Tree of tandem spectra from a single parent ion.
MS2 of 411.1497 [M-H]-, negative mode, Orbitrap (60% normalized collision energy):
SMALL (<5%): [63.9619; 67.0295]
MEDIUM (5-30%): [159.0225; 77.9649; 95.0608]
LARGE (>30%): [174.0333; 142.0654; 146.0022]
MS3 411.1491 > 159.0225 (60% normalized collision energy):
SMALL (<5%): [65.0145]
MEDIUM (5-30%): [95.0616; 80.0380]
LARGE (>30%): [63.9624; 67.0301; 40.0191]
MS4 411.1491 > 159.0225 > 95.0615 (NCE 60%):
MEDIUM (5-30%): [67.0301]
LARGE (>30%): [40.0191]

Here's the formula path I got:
C21H23N4O3S- -(C16H16N2O)-> C5H7N2O2S- -(O2S)-> C5H7N2-
Formula	C21H24N4O3S
Smiles	C1CN(S(=O)(=O)c2cn(CC)cn2)CCC1C(=O)Nc1cccc2ccccc12
Name	1-[(1-ETHYL-1H-IMIDAZOL-4-YL)SULFONYL]-N-(NAPHTHALEN-1-YL)PIPERIDINE-4-CARBOXAMIDE
